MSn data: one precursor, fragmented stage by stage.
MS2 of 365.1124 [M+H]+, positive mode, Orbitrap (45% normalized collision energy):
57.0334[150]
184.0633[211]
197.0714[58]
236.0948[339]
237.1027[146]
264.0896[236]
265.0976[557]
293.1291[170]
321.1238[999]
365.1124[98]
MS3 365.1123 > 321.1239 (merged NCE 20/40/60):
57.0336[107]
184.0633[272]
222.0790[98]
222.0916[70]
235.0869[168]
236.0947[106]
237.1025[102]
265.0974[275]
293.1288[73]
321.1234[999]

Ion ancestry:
C20H17N2O5+ -(CO2)-> C19H17N2O3+
Suggest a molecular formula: C20H16N2O5
Class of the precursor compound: Camptothecins
Give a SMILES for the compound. CCC1(O)C(=O)OCc2c1cc1n(c2=O)Cc2cc3c(O)cccc3nc2-1
Compound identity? 10-Hydroxycamptothecin
